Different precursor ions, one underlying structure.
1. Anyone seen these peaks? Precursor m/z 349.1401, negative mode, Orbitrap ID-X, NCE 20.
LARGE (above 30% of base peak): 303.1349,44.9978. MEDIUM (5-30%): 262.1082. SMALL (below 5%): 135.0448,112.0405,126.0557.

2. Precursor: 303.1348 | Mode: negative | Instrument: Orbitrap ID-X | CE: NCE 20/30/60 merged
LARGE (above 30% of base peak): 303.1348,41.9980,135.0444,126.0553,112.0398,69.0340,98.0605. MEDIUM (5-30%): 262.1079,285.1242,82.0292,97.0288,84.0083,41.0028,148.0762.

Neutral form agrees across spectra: 304.1419 from 349.1401 as [M+HCOO]-, 304.1421 from 303.1348 as [M-H]-.
formula: C16H20N2O4
fragments: from the [M+HCOO]- precursor, 303.1349 C16H19N2O4-; 262.1082 C14H16NO4-
smiles: Cc1noc(C)c1CC(=O)NCC1(O)CCCc2occc21
